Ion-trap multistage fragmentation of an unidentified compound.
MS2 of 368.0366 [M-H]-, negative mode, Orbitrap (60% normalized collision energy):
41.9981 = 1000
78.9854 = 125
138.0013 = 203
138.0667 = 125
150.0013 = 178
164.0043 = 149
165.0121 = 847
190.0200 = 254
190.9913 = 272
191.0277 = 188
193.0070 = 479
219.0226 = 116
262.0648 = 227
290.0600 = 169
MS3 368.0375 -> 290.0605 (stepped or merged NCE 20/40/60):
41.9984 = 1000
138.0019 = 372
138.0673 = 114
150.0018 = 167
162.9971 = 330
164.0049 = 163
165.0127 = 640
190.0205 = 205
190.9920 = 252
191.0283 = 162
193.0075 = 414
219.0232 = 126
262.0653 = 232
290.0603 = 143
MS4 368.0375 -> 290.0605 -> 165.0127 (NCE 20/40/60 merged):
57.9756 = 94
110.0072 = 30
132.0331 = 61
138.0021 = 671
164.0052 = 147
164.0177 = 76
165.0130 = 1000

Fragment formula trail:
C14H14N3O5S2- -(CH2O2S)-> C13H12N3O3S- -(C6H7NO2)-> C7H5N2OS-
- Provide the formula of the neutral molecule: C14H15N3O5S2
- Annotation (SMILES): CS(=O)(=O)N1CCCC1C(=O)Nc1nc2cc3c(cc2s1)OCO3
